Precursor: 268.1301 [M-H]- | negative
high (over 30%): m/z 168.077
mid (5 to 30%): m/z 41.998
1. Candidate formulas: C12H19N3O4 (-0.7 ppm), C12H25ClFNS (-2.4 ppm), C7H20ClN7O2 (+2.5 ppm), C13H20FN3S (+4.4 ppm), C9H20FN3O5 (-4.9 ppm); 6 CHNOPSFCl formulas within 5 ppm
2. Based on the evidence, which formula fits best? C12H19N3O4
3. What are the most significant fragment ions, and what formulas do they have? 168.077 C7H10N3O2-, 41.998 CNO-
4. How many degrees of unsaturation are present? 5
5. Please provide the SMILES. CC(C)(C)OC(=O)N1CCC2(CC1)NC(=O)NC2=O
6. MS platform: Orbitrap ID-X
7. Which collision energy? NCE 60%
